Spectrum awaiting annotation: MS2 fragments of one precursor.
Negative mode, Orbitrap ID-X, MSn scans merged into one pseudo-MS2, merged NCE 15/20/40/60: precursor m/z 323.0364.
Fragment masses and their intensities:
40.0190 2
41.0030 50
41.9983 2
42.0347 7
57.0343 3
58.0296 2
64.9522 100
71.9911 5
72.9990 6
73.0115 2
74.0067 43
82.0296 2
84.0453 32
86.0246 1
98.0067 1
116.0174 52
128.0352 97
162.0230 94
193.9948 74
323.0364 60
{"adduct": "[M-H]-", "formula": "C10H16N2O6S2", "smiles": "CC(=O)NC(CSSCC(NC(C)=O)C(=O)O)C(=O)O", "name": "N,N'-Diacetyl-L-cystine"}
